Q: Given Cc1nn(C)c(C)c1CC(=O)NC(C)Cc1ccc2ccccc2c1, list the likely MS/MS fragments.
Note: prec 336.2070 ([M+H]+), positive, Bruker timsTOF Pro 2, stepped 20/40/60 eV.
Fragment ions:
82.065:7; 115.055:7; 123.092:62; 128.063:7; 129.070:4; 141.071:73; 151.087:8; 154.078:4; 168.114:3; 169.102:12; 336.208:100
CCS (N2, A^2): 172.1
